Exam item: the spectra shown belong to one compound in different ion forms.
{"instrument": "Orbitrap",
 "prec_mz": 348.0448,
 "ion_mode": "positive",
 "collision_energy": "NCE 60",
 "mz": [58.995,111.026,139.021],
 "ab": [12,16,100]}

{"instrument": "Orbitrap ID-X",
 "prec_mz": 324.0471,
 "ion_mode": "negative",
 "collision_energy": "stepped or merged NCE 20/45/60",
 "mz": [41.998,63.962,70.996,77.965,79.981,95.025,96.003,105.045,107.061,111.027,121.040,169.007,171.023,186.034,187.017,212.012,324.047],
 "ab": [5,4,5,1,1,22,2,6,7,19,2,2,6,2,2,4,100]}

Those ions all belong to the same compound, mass 325.0556 from 348.0448 as [M+Na]+; 325.0544 from 324.0471 as [M-H]-.
Molecular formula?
C13H15N3O3S2
MS2 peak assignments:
from the [M+Na]+ precursor, 139.021 C7H7OS+, 111.026 C6H7S+
Annotation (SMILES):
Cc1scc(C(=O)NS(=O)(=O)c2cnc3n2CCC3)c1C
